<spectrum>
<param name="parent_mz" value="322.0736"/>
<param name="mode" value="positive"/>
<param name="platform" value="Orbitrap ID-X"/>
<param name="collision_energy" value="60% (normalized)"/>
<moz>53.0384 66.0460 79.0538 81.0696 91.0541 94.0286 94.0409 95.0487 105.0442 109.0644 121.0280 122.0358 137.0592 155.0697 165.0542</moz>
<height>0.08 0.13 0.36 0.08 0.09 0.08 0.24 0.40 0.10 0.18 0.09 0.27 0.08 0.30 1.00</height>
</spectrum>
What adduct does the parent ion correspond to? [M+H]+. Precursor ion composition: C15H16NO5S+. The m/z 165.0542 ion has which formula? C9H9O3+. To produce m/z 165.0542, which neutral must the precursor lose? C6H7NO2S. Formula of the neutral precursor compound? C15H15NO5S. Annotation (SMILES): COC(=O)c1sccc1NC(=O)c1ccc(OC)c(OC)c1.
